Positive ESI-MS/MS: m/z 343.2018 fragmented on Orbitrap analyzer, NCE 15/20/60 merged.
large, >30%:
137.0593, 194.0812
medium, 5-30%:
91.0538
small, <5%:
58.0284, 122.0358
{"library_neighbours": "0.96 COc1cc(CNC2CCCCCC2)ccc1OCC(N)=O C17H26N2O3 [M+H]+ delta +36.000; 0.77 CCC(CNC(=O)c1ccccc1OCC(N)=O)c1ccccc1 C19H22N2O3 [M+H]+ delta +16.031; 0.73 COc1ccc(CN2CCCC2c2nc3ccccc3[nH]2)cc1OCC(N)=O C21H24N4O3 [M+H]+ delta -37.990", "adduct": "[M+H]+", "candidate_formulas": "C20H26N2O3 (+0.5 ppm), C17H30ClF3O (+2.3 ppm), C17H33ClF2S (-4.2 ppm); 20 CHNOPSFCl formulas within 5 ppm", "formula": "C20H26N2O3", "diagnostic_ions": "91.0538 = benzyl/tropylium", "rdbe": "9", "smiles": "CCCC(NCc1ccc(OCC(N)=O)c(OC)c1)c1ccccc1", "name": "2-(2-methoxy-4-{[(1-phenylbutyl)amino]methyl}phenoxy)acetamide"}
